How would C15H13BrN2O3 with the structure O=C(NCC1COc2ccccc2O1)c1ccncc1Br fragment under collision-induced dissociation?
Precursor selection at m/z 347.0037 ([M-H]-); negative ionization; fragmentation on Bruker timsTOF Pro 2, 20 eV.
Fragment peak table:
• 78.919  96
• 109.029  31
• 155.945  30
• 198.951  17
• 269.978  3
• 347.004  100
Ion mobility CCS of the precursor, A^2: 171.6
